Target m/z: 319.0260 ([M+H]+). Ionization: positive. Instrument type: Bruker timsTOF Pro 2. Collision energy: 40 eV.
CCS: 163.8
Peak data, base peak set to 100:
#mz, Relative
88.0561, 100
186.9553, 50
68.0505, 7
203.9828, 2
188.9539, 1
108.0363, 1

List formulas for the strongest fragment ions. 186.9553 C7H5BrF+, 88.0561 C4H7FN+, 68.0505 C4H6N+
What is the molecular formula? C12H13BrF2N2O
Which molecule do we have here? (2R,4S)-N-[(2-bromo-5-fluorophenyl)methyl]-4-fluoropyrrolidine-2-carboxamide
SMILES: O=C(NCc1cc(F)ccc1Br)C1CC(F)CN1
